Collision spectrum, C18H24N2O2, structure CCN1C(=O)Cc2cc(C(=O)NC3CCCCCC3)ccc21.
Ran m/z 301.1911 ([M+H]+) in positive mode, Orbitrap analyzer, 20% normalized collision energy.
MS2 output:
mz        Int. %    label
188.071   9         C11H10NO2+
205.097   33        C11H13N2O2+
301.191   100       C18H25N2O2+
